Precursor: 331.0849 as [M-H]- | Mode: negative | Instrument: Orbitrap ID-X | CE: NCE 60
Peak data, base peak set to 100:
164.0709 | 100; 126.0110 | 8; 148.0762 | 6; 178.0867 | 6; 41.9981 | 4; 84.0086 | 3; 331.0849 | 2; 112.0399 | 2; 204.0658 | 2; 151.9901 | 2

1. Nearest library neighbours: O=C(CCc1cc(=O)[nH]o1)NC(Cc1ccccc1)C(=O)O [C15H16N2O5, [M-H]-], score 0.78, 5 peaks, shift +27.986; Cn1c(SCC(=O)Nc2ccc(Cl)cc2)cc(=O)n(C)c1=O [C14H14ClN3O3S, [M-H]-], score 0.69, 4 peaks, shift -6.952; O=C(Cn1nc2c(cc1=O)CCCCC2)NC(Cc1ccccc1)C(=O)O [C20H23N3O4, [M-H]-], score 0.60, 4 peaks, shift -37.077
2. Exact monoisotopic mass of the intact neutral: 332.0928
3. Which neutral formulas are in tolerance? C9H21ClN4O5S (+0.2 ppm), C15H19ClF2N2S (-1.1 ppm), C17H17ClN2O3 (-1.8 ppm), C10H17ClN8OS (-3.9 ppm), C11H22Cl2N2O5 (+4.8 ppm); 41 CHNOPSFCl formulas within 5 ppm
4. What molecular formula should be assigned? C17H17ClN2O3
5. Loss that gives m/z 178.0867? C7H4ClNO
6. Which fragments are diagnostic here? 41.9981 = cyanate
7. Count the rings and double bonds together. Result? 10
8. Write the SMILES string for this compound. O=C(CN1C(=O)C2C3CCC(C3)C2C1=O)Nc1cccc(Cl)c1
